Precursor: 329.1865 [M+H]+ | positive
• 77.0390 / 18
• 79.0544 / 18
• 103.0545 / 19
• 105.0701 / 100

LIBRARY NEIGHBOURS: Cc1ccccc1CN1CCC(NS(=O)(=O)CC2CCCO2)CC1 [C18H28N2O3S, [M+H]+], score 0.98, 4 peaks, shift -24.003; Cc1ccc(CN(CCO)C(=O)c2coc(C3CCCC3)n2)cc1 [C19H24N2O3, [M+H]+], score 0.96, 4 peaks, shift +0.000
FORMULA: C19H24N2O3
DIAGNOSTIC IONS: 77.0390 = phenyl
SMILES: Cc1ccc(CN2CC(C(=O)N3CC(O)(C4CC4)C3)CC2=O)cc1
NAME: 4-(3-cyclopropyl-3-hydroxyazetidine-1-carbonyl)-1-[(4-methylphenyl)methyl]pyrrolidin-2-one
INSTRUMENT: Bruker timsTOF Pro 2
COLLISION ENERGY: 60 eV
CCS: 184.1
